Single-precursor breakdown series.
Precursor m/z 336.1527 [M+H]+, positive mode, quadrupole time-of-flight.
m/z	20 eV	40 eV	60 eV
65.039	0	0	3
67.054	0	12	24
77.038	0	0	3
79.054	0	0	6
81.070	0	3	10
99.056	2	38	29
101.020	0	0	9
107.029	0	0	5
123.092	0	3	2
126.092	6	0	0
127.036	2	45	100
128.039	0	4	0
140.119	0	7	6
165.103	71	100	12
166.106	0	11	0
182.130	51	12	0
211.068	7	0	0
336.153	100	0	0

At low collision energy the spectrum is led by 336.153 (C17H20F2N3O2+); at high energy, 127.036 (C7H5F2+) takes over.
FRAGMENTS	127.036 C7H5F2+, 99.056 C4H7N2O+, 67.054 C5H7+
FORMULA	C17H19F2N3O2
SMILES	Cc1nnc(CC2CCC(NC(=O)Cc3cccc(F)c3F)C2)o1
